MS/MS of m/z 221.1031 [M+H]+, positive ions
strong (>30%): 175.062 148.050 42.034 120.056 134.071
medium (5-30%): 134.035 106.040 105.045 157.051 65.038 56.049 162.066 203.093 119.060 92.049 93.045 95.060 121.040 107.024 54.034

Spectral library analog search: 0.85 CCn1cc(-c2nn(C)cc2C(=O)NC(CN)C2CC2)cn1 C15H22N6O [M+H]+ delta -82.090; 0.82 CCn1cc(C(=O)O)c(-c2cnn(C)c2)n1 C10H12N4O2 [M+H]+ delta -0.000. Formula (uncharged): C10H12N4O2. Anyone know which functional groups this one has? carboxylic acid, pyrazole. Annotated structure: CCn1cc(-c2nn(C)cc2C(=O)O)cn1. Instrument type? Orbitrap ID-X. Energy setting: NCE 60.
